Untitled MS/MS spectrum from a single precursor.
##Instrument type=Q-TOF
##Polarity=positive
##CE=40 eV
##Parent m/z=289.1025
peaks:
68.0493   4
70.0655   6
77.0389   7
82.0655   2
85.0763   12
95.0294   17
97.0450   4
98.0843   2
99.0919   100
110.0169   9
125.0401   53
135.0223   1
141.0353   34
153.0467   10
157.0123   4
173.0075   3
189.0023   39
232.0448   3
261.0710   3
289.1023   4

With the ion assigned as [M+H]+, the free molecule has mass 289.1025 - 1.0073 = 288.0952.
Formula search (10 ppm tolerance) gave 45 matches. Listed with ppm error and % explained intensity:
C12H15ClF2N4 -0.4 ppm, 97%
C12H17FN2O3S +2.9 ppm, 100%
C8H16N8S2 +4.5 ppm, 93%
C12H12N6O3 -6.5 ppm, 93%
C15H16N2O2S +6.9 ppm, 93%
The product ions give C12H17FN2O3S and C12H15ClF2N4 the same support; formula: C12H17FN2O3S (+2.9 ppm, RDBE 5).
Identify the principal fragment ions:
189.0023 C7H6FO3S+, loss of C5H12N2
125.0401 C7H6FO+, loss of C5H12N2O2S
110.0169 C6H3FO+, loss of C6H15N2O2S
99.0919 C5H11N2+, loss of C7H7FO3S
97.0450 C6H6F+, loss of C6H12N2O3S
95.0294 C6H4F+, loss of C6H14N2O3S
85.0763 C4H9N2+, loss of C8H9FO3S
77.0389 C6H5+, loss of C6H13FN2O3S; phenyl
70.0655 C4H8N+, loss of C8H10FNO3S
The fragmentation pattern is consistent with COc1ccc(S(=O)(=O)N2CCCNCC2)cc1F, formula C12H17FN2O3S.
